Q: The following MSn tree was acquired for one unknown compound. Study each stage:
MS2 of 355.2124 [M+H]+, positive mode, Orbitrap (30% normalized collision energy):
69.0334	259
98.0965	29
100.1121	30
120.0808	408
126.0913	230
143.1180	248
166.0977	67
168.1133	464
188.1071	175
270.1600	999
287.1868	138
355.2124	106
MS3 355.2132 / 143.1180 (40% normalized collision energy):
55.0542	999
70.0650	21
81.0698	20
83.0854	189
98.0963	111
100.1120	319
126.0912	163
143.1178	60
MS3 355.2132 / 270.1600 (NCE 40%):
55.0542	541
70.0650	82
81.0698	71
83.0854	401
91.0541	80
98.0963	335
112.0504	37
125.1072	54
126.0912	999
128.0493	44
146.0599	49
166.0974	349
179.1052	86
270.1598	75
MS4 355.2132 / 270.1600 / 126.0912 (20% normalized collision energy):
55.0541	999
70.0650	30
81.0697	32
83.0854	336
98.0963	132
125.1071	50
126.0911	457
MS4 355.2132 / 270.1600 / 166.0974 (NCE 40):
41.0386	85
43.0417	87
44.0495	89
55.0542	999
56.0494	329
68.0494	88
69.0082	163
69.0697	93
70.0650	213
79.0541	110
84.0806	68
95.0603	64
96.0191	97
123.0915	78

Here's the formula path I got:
C20H27N4O2+, minus C4H7NO gives C16H20N3O+, minus C8H8 gives C8H12N3O+
Provide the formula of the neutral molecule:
C20H26N4O2
Putative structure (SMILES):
O=C(NC(Cc1ccccc1)c1nnc(N2CCCCCC2)o1)C1CC1
